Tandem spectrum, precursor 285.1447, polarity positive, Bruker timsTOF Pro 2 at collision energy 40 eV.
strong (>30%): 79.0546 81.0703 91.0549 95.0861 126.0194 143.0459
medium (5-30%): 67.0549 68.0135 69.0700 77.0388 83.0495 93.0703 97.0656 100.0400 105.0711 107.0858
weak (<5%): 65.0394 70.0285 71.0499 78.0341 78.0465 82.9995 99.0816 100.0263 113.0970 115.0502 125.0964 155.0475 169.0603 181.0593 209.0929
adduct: [M+H]+
neutral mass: 284.1372
precursor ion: C13H21N2O5+
formula: C13H20N2O5
groups: amide; alcohol; methoxy
smiles: COc1cc(C(=O)NC(CCO)C2CCOCC2)on1
name: N-[3-hydroxy-1-(oxan-4-yl)propyl]-3-methoxy-1,2-oxazole-5-carboxamide
